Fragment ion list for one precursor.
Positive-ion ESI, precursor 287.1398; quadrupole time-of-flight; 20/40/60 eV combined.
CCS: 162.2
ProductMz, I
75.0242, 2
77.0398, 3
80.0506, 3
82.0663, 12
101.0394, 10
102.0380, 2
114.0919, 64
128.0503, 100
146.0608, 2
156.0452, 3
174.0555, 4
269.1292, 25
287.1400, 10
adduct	[M+H]+
diagnostic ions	77.0398 = phenyl
formula	C16H18N2O3
rdbe	9
name	[(2S,4R)-1-(isoquinoline-1-carbonyl)-4-methoxypyrrolidin-2-yl]methanol
smiles	O=C(c1nccc2ccccc12)N1CC(OC)CC1CO
